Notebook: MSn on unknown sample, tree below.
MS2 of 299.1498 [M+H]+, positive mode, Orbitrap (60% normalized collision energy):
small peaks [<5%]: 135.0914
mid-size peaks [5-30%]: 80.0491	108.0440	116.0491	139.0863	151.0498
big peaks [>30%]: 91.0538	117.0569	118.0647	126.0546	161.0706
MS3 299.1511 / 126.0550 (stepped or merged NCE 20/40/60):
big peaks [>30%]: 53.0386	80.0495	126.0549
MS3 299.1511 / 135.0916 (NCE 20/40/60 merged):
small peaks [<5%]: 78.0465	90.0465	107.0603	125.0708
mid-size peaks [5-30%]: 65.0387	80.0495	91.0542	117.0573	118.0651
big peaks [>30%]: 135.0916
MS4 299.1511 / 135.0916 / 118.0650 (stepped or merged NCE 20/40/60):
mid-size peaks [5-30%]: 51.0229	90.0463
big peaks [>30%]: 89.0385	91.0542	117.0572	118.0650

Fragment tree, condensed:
C16H19N4O2+, minus C8H8N2O2 gives C8H11N2+, minus H3N gives C8H8N+
formula: C16H18N4O2
smiles: C1(c2cccc(NC(=O)N(C)Cc3cccc(=O)[nH]3)n2)CC1
